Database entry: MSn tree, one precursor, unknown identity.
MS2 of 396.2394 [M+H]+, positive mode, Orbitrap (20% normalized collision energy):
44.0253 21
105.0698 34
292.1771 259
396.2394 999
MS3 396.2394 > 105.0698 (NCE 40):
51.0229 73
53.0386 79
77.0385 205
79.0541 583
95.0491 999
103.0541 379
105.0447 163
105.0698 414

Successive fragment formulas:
C22H30N5O2+ -(C14H21N5O2)-> C8H9+
FORMULA	C22H29N5O2
SMILES	O=C(c1nnc(N2CCC3(CCOC3)C2)n1CCc1ccccc1)N1CCCC1
